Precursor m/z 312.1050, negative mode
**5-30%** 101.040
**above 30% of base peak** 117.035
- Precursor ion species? [M-H]-
- Monoisotopic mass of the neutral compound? 313.1114
- Molecular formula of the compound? C18H16FNO3
- Detected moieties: amide; alcohol; benzene ring; furan; aryl fluoride
- Any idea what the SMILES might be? O=C(NCC(CO)c1ccc(F)cc1)c1coc2ccccc12
- MS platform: Bruker timsTOF Pro 2
- Energy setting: 60 eV
- CCS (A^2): 173.6
